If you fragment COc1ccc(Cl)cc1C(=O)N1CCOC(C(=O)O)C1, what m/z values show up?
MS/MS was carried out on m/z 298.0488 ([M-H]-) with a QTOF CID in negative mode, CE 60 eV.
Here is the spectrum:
110.9999 [100] 115.0299 [12] 126.9954 [21]
